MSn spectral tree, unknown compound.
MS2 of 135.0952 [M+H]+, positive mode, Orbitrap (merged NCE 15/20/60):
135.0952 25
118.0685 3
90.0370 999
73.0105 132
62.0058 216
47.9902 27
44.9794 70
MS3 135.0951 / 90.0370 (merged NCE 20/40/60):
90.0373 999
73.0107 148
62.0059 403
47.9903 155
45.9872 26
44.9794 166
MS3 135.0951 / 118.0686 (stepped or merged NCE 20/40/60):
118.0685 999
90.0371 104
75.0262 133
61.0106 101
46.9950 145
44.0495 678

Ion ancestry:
C5H15N2S+, minus C2H7N gives C3H8NS+
C5H15N2S+, minus H3N gives C5H12NS+
formula	C5H14N2S
class	Organonitrogen compounds / Amines
smiles	NCCCNCCS
